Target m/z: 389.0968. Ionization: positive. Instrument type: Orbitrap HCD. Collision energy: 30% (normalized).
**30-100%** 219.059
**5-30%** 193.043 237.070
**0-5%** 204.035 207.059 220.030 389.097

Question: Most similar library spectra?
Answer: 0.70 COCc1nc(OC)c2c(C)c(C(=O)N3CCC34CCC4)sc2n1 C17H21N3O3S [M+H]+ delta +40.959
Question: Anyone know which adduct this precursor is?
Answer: [M+H]+
Question: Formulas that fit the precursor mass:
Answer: C19H17FN2O4S (+0.6 ppm), C19H23ClF2S2 (-0.7 ppm), C12H12ClF3N10 (+2.1 ppm), C9H19Cl2FN10S (+5.0 ppm); 95 CHNOPSFCl formulas within 5 ppm
Question: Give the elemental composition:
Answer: C19H17FN2O4S
Question: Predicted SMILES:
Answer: c1cc(OC)c2nc(N3CC(OC(=O)COc4ccc(F)cc4)C3)sc2c1
